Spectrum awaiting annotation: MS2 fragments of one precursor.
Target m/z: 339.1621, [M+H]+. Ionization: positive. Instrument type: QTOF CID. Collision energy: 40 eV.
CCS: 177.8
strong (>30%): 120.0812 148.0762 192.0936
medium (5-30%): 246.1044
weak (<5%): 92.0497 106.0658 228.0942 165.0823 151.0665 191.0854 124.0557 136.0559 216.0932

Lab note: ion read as [M+H]+, so M = 339.1621 - 1.0073 = 338.1548 Da.
Taking C19H19FN4O from the 49 candidates at 10 ppm (+1.6 ppm error, RDBE 12).
Working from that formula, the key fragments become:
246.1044 C13H13FN3O+, loss of C6H7N
192.0936 C10H11FN3+, loss of C9H9NO
148.0762 C9H10NO+, loss of C10H10FN3
120.0812 C8H10N+, loss of C11H10FN3O
92.0497 C6H6N+, loss of C13H14FN3O
Best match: N-[4-(4-fluorophenyl)-1-methyl-1H-imidazol-5-yl]-4-(pyridin-2-yl)butanamide (C19H19FN4O), SMILES Cn1cnc(-c2ccc(F)cc2)c1NC(=O)CCCc1ccccn1
